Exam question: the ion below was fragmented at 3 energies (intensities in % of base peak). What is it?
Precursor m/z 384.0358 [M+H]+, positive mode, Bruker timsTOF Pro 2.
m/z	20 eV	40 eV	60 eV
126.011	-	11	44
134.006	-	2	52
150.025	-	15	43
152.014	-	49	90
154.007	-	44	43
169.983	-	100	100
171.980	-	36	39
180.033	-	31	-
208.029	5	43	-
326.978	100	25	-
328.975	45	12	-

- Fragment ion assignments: 326.978 C11H8ClN4O2S2+; 126.011 C6H5ClN+
- What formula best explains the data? C14H14ClN5O2S2
- SMILES: n1nc(Nc2ccccc2Cl)sc1SCC(=O)NC(=O)NCC=C
